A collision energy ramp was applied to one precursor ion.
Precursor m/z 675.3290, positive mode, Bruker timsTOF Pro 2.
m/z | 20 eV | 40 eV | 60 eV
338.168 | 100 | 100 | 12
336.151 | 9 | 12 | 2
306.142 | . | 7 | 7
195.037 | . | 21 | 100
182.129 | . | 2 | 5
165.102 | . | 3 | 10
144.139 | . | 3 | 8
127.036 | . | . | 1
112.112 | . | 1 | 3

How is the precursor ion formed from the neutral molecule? [2M+H]+. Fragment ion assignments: 336.151 C17H20F2N3O2+. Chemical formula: C17H21F2N3O2. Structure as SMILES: COC1CCN(C(=O)c2ccc3[nH]c(C(F)F)nc3c2)CC1(C)C.
